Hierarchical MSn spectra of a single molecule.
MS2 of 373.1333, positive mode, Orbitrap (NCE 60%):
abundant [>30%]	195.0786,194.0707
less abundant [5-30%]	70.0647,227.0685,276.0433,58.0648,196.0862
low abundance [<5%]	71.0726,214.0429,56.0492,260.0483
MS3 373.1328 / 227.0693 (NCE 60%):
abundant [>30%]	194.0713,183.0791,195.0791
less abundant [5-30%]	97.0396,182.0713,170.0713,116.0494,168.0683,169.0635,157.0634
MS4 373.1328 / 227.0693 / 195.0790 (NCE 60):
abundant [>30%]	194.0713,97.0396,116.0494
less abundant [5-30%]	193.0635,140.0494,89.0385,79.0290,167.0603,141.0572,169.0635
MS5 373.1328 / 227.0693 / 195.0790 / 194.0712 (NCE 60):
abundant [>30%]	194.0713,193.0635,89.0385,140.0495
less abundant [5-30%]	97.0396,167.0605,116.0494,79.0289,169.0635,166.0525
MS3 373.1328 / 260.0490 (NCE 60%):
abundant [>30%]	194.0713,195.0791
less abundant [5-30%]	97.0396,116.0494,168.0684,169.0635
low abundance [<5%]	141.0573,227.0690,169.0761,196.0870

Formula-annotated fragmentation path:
C18H21N4O3S+, minus C6H11NO gives C12H10N3O2S+
adduct: [M+H]+
formula: C18H20N4O3S
smiles: CC1CN(S(=O)(=O)c2cccc(-c3cn4cccnc4n3)c2)CC(C)O1
